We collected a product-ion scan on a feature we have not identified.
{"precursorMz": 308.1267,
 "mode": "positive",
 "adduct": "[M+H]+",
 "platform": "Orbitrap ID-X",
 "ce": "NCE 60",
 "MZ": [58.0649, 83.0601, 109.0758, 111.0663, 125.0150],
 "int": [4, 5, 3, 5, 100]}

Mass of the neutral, [M+H]+ basis: 308.1267 - 1.0073 = 307.1194 Da
Formula: C14H18ClN5O, -1.8 ppm, RDBE 8 (one of 22 candidates at 5 ppm).
Candidate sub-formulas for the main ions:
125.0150 C7H6Cl+, loss of C7H13N5O; chlorobenzyl
111.0663 C4H7N4+, loss of C10H12ClNO
58.0649 C3H8N+, loss of C11H11ClN4O
Annotated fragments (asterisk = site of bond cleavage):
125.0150 *Cc1ccccc1Cl
111.0663 *C(C)(C)c1nn[nH]n1
58.0649 *NC(*)(C)C
Structure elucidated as CC(Cc1ccccc1Cl)C(=O)NC(C)(C)c1nn[nH]n1; its formula is C14H18ClN5O.
